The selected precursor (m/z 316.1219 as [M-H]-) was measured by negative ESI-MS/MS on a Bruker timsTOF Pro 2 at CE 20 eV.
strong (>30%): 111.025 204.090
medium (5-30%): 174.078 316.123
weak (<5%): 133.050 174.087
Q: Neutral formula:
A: C15H16FN5O2
Q: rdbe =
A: 10
Q: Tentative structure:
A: Cc1cc(NCC(O)COc2cccc(F)c2)n2ncnc2n1
